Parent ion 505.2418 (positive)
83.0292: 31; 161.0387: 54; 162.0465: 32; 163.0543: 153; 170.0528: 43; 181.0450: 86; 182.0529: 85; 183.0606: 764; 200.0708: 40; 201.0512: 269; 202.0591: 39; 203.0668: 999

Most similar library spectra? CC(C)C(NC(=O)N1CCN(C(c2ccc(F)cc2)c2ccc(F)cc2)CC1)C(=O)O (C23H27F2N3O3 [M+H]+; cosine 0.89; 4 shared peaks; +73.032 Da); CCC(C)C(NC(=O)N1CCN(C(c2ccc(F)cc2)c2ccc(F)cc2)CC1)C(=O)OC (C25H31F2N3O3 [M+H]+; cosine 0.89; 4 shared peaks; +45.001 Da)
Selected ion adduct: [M+H]+
Calculate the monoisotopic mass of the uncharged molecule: 504.2337
Which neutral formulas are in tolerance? C24H36N6O2S2 (+0.8 ppm), C29H30F2N4O2 (+1.7 ppm), C21H43ClFN2O4PS (-1.7 ppm); 128 CHNOPSFCl formulas within 5 ppm
Identify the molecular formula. C29H30F2N4O2
What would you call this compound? 1G244
Structure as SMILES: c1ccc2c(c1)CN(C(=O)C(N)CC(=O)N1CCN(C(c3ccc(F)cc3)c3ccc(F)cc3)CC1)C2
Which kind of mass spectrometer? Orbitrap ID-X, MSn scans merged into one pseudo-MS2
Collision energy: merged NCE 20/30/40/60
